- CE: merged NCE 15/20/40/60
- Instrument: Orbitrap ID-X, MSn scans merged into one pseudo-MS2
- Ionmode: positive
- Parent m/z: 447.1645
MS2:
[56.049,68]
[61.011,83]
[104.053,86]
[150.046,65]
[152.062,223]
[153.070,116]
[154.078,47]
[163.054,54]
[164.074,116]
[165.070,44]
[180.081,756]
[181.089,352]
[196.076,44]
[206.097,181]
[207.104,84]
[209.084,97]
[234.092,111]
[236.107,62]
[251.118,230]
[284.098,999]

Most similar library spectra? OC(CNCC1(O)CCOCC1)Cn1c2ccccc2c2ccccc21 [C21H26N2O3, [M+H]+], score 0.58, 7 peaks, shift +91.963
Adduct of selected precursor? [M]+
Which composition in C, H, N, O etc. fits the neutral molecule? C22H29N3O3S2
Any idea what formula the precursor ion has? C22H29N3O3S2+
Can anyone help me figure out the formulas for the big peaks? 284.098 C16H16N2OS+; 251.118 C16H15N2O+; 206.097 C15H12N+; 180.081 C13H10N+; 152.062 C12H8+
Name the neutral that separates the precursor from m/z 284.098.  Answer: C6H13NO2S
Suggested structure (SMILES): COC(=O)C(CCSC)NC(=O)c1ccc(NCC(N)CS)cc1-c1ccccc1
